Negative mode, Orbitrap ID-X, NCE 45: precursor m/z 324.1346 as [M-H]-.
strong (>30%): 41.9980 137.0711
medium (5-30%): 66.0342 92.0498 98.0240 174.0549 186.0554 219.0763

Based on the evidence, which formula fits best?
C18H19N3O3
Which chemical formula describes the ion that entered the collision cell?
C18H18N3O3-
Fragment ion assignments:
219.0763 C11H11N2O3-; 186.0554 C11H8NO2-; 174.0549 C10H8NO2-; 137.0711 C7H9N2O-; 98.0240 C4H4NO2-; 92.0498 C6H6N-; 66.0342 C4H4N-; 41.9980 CNO-
Which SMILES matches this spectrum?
c1ccccc1N1CC(C(=O)Nc2onc3c2CCCC3)CC1=O
Any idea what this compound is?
5-oxo-1-phenyl-N-(4,5,6,7-tetrahydro-2,1-benzoxazol-3-yl)pyrrolidine-3-carboxamide
